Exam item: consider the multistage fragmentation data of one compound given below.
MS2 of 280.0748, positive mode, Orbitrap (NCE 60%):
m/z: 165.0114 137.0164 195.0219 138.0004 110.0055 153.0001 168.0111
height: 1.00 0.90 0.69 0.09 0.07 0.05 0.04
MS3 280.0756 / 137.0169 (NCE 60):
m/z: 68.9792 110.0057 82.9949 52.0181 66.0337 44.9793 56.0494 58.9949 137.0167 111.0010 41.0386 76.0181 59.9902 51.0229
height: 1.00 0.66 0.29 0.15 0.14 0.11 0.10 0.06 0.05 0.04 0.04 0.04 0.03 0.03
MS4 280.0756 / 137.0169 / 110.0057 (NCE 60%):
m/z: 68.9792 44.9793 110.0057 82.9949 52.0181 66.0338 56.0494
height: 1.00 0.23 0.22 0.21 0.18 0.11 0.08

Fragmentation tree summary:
C12H14N3O3S+, minus C6H9NO3 gives C6H5N2S+, minus CHN gives C5H4NS+
ADDUCT: [M+H]+
FORMULA: C12H13N3O3S
SMILES: CC(C)NC(=O)Nc1nc2cc3c(cc2s1)OCO3
